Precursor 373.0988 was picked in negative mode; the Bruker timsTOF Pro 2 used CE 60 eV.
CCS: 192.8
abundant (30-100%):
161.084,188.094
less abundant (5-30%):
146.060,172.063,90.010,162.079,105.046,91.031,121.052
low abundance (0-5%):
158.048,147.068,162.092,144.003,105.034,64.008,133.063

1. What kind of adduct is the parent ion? [M-H]-
2. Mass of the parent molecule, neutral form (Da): 374.1058
3. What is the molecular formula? C17H16ClFN6O
4. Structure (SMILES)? Cc1nc(NC2CCN(c3ccc(F)c(Cl)c3)C2=O)c2cnn(C)c2n1
5. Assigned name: 1-(3-chloro-4-fluorophenyl)-3-({1,6-dimethyl-1H-pyrazolo[3,4-d]pyrimidin-4-yl}amino)pyrrolidin-2-one
